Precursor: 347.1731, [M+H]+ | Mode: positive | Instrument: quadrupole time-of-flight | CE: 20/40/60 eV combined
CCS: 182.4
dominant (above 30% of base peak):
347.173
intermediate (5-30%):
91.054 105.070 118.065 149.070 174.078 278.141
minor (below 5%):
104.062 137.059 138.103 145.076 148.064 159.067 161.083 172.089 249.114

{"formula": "C18H18N8", "smiles": "c1ncn(Cc2ccc(CNc3ccc4nnc(C5CC5)n4n3)cc2)n1"}
